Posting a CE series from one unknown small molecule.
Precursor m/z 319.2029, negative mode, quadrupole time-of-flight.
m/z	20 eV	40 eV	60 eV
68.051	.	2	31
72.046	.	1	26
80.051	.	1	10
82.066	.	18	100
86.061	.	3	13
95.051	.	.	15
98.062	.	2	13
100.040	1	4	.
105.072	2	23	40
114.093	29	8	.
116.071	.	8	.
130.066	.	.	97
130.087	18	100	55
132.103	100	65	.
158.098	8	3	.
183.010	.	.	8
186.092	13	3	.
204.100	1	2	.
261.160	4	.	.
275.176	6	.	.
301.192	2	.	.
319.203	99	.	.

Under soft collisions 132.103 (C6H14NO2-) leads; under hard collisions 82.066 (C5H8N-) leads.
Q: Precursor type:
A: [M-H]-
Q: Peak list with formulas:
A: 186.092 C12H12NO-, 132.103 C6H14NO2-, 130.087 C6H12NO2-, 130.066 C9H8N-, 114.093 C6H12NO-, 105.072 C8H9-, 98.062 C5H8NO-, 95.051 C6H7O-
Q: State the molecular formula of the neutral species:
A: C18H28N2O3
Q: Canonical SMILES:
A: C(=O)(NC1CCCc2ccc(C)cc21)N(CC(C)O)C(C)CO
